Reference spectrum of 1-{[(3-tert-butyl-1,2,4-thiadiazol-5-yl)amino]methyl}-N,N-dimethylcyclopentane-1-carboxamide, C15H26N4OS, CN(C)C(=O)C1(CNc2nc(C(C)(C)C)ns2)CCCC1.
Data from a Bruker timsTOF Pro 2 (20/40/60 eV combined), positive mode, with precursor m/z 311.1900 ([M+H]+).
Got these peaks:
{"mz_values": [170.0752,266.1329,311.1907,238.1378,158.0751,116.0534,81.0706,155.0628,79.0550,184.0544,87.0020,84.0815,154.1232], "intensity_values": [100,95,45,23,15,12,7,5,5,5,4,4,3], "ion": ["C7H12N3S+","C13H20N3OS+","C15H27N4OS+","C12H20N3S+","C6H12N3S+","","C6H9+","C7H11N2S+","C6H7+","","C2H3N2S+","C5H10N+","C9H16NO+"]}
Ion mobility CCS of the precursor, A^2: 176.3
